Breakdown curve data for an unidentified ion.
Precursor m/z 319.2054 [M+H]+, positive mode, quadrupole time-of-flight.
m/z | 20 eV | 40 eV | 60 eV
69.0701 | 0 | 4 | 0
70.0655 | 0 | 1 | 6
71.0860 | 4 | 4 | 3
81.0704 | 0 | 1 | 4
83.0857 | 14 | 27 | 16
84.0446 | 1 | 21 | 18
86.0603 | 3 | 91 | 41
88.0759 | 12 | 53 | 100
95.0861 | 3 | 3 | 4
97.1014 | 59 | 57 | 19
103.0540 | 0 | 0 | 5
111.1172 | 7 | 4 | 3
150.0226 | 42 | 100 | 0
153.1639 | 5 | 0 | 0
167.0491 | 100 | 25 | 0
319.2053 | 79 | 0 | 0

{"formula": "C15H30N2O3S", "smiles": "CCC(C)(C)C1CCC(NS(=O)(=O)N2CCOCC2)CC1"}
